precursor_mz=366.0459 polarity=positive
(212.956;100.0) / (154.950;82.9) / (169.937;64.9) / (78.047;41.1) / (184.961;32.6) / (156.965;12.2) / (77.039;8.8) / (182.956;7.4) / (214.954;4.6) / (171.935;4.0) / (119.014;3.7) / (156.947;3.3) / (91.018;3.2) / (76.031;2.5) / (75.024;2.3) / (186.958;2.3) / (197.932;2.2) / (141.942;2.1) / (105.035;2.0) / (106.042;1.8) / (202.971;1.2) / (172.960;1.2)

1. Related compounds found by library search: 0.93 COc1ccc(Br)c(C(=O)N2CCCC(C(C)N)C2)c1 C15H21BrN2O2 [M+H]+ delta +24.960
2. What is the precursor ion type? [M+H]+
3. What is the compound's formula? C15H16BrN3O3
4. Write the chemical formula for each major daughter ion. 212.956 C8H6BrO2+; 184.961 C7H6BrO+; 156.965 C6H6Br+; 154.950 C6H4Br+; 91.018 C6H3O+; 78.047 C6H6+; 77.039 C6H5+
5. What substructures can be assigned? amide, methoxy, benzene ring, piperidine, aryl bromide
6. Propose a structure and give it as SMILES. COc1ccc(C(=O)N2CCCCC2c2ncon2)cc1Br
7. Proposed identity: 1-(3-bromo-4-methoxybenzoyl)-2-(1,2,4-oxadiazol-3-yl)piperidine
8. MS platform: Bruker timsTOF Pro 2
9. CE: 60 eV
10. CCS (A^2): 174.3
